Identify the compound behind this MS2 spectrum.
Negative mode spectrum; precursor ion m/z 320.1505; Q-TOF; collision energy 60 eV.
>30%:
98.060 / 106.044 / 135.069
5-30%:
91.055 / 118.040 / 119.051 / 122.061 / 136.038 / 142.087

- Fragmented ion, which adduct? [M-H]-
- Neutral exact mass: 321.1576
- Fragmentation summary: 135.069 C8H9NO-, 122.061 C7H8NO-, 119.051 C8H7O-, 106.044 C7H6O-, 98.060 C5H8NO-
- The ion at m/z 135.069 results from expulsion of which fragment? C9H13O4
- Formula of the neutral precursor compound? C17H23NO5
- Resolved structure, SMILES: COc1cc(C(=O)O)ccc1CCNC(=O)C1CCOC(C)C1
